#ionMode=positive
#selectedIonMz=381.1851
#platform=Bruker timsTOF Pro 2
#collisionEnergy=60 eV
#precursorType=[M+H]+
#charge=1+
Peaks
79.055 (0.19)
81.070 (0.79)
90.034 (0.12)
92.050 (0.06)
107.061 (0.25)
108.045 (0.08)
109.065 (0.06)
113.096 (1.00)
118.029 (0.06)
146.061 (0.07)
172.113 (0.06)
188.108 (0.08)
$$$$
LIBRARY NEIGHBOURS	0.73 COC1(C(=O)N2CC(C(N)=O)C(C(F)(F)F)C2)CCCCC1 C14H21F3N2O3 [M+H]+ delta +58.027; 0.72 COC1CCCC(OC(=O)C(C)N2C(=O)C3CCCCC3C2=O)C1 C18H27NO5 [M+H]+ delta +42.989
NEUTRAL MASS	380.1770
FORMULA	C19H28N2O4S
FRAGMENTS	113.096 C7H13O+; 81.070 C6H9+; 79.055 C6H7+
GROUPS	amide, methoxy, sulfonamide, benzene ring
SMILES	C1(NS(=O)(=O)c2ccc(NC(=O)C3(OC)CCCCC3)cc2)CCCC1
